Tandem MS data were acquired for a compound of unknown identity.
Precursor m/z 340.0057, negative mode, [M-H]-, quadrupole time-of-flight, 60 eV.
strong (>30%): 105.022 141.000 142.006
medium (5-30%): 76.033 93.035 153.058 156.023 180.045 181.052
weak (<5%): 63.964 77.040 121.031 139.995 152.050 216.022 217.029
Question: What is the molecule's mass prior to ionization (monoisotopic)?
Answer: 341.0125
Question: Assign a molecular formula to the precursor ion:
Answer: C14H11ClNO5S-
Question: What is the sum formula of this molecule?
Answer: C14H12ClNO5S
Question: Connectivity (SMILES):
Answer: COc1ccc(Cl)c(NS(=O)(=O)c2ccc(C(=O)O)cc2)c1
